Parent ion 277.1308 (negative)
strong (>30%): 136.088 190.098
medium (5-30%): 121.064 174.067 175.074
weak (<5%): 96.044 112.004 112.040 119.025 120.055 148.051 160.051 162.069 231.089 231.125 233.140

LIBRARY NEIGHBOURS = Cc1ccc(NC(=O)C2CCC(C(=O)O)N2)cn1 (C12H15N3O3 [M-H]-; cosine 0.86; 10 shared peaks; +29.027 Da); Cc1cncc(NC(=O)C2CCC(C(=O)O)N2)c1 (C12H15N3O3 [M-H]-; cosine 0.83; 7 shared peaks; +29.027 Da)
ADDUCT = [M-H]-
NEUTRAL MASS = 278.1379
CANDIDATE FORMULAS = C13H18N4O3 (+0.7 ppm), C11H20F2N4S (+1.4 ppm), C13H18F4N2 (-9.1 ppm), C11H17F3N4O (+9.5 ppm); 13 CHNOPSFCl formulas within 10 ppm
FORMULA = C13H18N4O3
FRAGMENTS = 233.140 C12H17N4O-, 231.125 C12H15N4O-, 231.089 C11H11N4O2-, 190.098 C10H12N3O-, 174.067 C9H8N3O-, 148.051 C7H6N3O-, 136.088 C7H10N3-
NEUTRAL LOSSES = CO2 (carbon dioxide) to 233.140; CH2O2 (formic acid (or H2O + CO)) to 231.125
SMILES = CN(C)c1cncc(NC(=O)C2CCC(C(=O)O)N2)c1
INSTRUMENT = Bruker timsTOF Pro 2
COLLISION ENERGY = 40 eV
CCS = 178.5
